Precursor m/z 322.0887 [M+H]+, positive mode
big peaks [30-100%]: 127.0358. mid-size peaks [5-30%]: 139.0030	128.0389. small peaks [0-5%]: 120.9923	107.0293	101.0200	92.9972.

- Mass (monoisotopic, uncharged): 321.0813
- What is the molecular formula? C16H13F2NO4
- Annotate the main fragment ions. 139.0030 C6H3O4+, 127.0358 C7H5F2+
- Canonical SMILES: O=C(O)c1coc(C(=O)N(Cc2c(F)cccc2F)C2CC2)c1
- Instrument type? Bruker timsTOF Pro 2
- Collision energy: 40 eV
- Collision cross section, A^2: 167.9
